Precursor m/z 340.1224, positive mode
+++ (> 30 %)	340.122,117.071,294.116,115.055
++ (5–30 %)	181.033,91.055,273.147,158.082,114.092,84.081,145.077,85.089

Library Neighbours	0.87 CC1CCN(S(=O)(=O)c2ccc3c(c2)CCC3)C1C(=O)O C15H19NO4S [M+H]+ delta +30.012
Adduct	[M+H]+
Formula	C16H21NO5S
Diagnostic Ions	91.055 = benzyl/tropylium, 84.081 = tetrahydropyridinium (piperidine type)
Groups	carboxylic acid; alcohol; sulfonamide; benzene ring; piperidine
Name	2-[1-(2,3-dihydro-1H-indene-5-sulfonyl)piperidin-4-yl]-2-hydroxyacetic acid
Smiles	O=C(O)C(O)C1CCN(S(=O)(=O)c2ccc3c(c2)CCC3)CC1
Instrument	Bruker timsTOF Pro 2
Collision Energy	stepped 20/40/60 eV
Ccs	176.2
